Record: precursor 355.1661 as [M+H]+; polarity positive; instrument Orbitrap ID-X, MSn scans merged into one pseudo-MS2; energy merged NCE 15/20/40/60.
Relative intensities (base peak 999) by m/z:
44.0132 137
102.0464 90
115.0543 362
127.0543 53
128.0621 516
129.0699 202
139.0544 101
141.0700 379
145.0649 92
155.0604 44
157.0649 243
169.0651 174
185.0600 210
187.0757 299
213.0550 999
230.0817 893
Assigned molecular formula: C20H22N2O4
Identify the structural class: Benzene and substituted derivatives / Biphenyls and derivatives
SMILES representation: NC(=O)c1cccc(-c2cc(OC(=O)NC3CCCCC3)ccc2O)c1
